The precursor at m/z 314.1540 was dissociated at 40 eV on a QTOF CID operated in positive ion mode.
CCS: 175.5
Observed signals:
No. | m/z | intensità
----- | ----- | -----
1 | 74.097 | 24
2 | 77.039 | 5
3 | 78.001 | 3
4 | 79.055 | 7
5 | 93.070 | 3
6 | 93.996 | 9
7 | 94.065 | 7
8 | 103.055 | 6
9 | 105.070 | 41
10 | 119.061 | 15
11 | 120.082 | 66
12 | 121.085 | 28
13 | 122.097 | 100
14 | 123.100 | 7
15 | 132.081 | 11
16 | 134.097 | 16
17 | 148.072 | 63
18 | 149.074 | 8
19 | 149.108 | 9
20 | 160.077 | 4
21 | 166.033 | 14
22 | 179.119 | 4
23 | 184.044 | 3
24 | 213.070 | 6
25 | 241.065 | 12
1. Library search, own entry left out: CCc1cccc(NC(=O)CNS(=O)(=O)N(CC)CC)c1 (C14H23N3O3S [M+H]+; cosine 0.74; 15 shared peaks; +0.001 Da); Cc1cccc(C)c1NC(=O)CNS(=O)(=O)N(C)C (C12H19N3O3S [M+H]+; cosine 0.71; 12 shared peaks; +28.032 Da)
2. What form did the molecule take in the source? [M+H]+
3. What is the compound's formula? C14H23N3O3S
4. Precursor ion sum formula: C14H24N3O3S+
5. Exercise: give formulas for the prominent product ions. 122.097 C8H12N+, 120.082 C8H10N+, 105.070 C8H9+
6. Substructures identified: amide, sulfonamide, benzene ring
7. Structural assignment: N(CC(=O)Nc1cccc(CC)c1)S(=O)(=O)N(C)C(C)C
